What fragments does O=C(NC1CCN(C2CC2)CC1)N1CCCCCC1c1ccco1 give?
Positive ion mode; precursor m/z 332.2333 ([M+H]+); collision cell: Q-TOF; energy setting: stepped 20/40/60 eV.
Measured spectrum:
strong (>30%): 332.233 [C19H30N3O2+] 167.118 [C9H15N2O+] 81.033 [C5H5O+]
medium (5-30%): 192.102 [C11H14NO2+] 124.112 [C8H14N+] 166.123 [C10H16NO+] 96.081 [C6H10N+] 164.107 [C10H14NO+]
